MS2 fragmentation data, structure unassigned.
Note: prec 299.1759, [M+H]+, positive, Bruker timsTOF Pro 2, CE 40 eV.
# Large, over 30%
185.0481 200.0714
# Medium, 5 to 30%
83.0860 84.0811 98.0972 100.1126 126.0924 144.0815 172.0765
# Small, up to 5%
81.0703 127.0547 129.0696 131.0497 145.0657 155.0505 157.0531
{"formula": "C18H22N2O2", "smiles": "COc1ccccc1-c1c[nH]cc1C(=O)N1CCCC(C)C1", "name": "1-[4-(2-methoxyphenyl)-1H-pyrrole-3-carbonyl]-3-methylpiperidine"}
